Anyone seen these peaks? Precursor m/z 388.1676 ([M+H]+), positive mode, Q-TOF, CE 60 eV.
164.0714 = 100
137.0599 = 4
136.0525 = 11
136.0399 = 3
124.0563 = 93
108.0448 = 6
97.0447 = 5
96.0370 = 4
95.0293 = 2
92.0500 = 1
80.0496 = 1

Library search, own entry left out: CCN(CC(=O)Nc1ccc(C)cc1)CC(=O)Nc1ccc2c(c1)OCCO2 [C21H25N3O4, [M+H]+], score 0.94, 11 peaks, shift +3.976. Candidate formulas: C21H18FN7 (-1.2 ppm), C20H22FN3O4 (+2.3 ppm), C16H26F4NO3P (+4.3 ppm); 99 CHNOPSFCl formulas within 10 ppm. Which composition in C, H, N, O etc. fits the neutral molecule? C20H22FN3O4. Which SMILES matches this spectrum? CCN(CC(=O)Nc1ccc(F)cc1)CC(=O)Nc1ccc2c(c1)OCCO2.
